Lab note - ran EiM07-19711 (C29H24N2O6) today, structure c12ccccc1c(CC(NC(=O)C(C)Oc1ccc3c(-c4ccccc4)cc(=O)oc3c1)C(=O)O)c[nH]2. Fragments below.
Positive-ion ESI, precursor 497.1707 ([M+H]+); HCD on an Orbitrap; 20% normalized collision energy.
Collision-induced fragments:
30-100%: 130.065 [C9H8N+],188.071 [C11H10NO2+],451.166 [C28H23N2O4+] | 5-30%: 159.092 [C10H11N2+],205.097 [C11H13N2O2+],213.102 [C13H13N2O+],230.129,231.113 [C13H15N2O2+],265.086 [C17H13O3+],310.108 [C18H16NO4+],497.171 [C29H25N2O6+] | 0-5%: 158.097,170.060 [C11H8NO+],185.108 [C12H13N2+],187.063 [C11H9NO2+],214.086 [C13H12NO2+],214.110 [C13H14N2O+],239.070 [C15H11O3+],380.115,479.160 [C29H23N2O5+]
